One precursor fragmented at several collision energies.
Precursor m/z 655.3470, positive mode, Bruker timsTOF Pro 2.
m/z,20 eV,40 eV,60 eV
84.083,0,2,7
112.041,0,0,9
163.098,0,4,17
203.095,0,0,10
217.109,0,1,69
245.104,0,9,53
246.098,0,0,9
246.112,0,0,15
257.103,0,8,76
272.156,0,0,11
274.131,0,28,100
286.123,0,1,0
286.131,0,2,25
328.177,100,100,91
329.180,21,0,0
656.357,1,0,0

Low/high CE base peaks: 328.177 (C17H22N5O2+) / 274.131 (C13H16N5O2+).
- What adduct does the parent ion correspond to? [2M+H]+
- Which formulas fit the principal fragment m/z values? 328.177 C17H22N5O2+, 286.131 C14H16N5O2+, 274.131 C13H16N5O2+, 257.103 C13H13N4O2+, 245.104 C12H13N4O2+, 217.109 C11H13N4O+, 163.098 C8H11N4+
- Best-fit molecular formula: C17H21N5O2
- SMILES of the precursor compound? Cc1nn(C)c2ncc(NC(=O)C3CC(=O)N(CC4CC4)C3)cc12
